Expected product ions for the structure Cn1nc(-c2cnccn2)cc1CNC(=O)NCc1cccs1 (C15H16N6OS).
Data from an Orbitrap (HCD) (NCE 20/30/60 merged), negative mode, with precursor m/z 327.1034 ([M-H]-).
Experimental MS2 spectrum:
327.1030 / 100 | 255.0996 / 28 | 243.0986 / 15 | 167.0277 / 19 | 159.0668 / 58 | 154.0195 / 10 | 138.0011 / 32 | 132.0564 / 25 | 112.0220 / 72 | 110.0063 / 12 | 96.0564 / 11 | 82.9957 / 86 | 54.0346 / 53 | 41.9982 / 23
